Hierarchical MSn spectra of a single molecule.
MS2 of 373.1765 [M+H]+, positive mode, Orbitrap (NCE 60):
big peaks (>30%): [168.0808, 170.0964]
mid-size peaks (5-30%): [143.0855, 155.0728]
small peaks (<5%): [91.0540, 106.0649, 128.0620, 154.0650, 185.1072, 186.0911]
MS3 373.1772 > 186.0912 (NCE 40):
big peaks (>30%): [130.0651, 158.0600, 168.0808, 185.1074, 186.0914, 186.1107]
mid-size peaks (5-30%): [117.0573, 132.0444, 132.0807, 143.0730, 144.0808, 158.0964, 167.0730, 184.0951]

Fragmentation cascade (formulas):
C21H21N6O+ -(C9H9N5)-> C12H12NO+
FORMULA	C21H20N6O
SMILES	O=C(NC1CCCc2c1[nH]c1ccccc21)C(c1ccccc1)n1cnnn1
